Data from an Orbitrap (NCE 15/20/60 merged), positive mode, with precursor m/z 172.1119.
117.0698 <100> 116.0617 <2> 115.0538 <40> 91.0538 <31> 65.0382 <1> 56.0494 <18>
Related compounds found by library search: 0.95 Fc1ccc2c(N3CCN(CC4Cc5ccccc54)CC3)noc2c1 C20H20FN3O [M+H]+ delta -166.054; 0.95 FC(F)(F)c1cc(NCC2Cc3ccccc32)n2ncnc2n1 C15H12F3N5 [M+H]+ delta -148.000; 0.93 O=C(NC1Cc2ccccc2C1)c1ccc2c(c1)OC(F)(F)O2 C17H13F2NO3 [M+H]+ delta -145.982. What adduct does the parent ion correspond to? [M+H]+. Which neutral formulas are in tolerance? C12H13N (-1.0 ppm). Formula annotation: C12H13N. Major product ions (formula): 117.0698 C9H9+, 115.0538 C9H7+, 91.0538 C7H7+. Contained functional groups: secondary amine; benzene ring; alkyne. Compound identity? rasagiline. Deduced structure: C(C#C)NC1CCc2ccccc21.
